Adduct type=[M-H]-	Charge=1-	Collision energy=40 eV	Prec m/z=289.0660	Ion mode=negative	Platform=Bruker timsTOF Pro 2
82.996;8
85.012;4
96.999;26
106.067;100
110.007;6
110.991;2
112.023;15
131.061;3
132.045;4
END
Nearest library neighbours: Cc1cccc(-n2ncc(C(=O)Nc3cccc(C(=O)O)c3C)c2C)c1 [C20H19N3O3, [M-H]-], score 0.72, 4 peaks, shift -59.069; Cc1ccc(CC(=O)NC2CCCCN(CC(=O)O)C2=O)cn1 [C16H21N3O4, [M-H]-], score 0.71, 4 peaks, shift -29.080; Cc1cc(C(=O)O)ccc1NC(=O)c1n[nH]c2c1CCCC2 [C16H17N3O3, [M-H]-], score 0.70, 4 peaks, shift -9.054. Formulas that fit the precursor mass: C11H15FN2O4S (-1.3 ppm), C14H14N2O3S (+2.6 ppm), C13H16ClFO4 (+4.0 ppm), C6H10F4N6O3 (-6.1 ppm), C6H13ClF2N6O3 (+9.3 ppm); 53 CHNOPSFCl formulas within 10 ppm. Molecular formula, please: C14H14N2O3S. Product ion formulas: 132.045 C8H6NO-, 112.023 C5H6NS-, 110.007 C5H4NS-, 106.067 C7H8N-, 96.999 C4H3NS-, 82.996 C4H3S-. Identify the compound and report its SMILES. Cc1cc(NC(=O)CCc2cscn2)ccc1C(=O)O. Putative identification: 2-methyl-4-[3-(1,3-thiazol-4-yl)propanamido]benzoic acid.
